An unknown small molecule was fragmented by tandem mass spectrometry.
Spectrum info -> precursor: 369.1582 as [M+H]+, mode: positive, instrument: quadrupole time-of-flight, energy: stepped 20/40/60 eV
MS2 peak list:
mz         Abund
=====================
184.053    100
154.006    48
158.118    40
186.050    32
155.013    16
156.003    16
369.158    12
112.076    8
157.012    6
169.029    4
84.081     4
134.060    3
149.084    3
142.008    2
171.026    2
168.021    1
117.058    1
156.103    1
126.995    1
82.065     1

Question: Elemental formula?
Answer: C18H25ClN2O4
Question: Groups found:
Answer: ester, amide, methoxy, aniline nitrogen, benzene ring, piperidine, aryl chloride
Question: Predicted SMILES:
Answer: CCOC(=O)C1CCN(C(=O)C(C)Nc2cc(Cl)ccc2OC)CC1
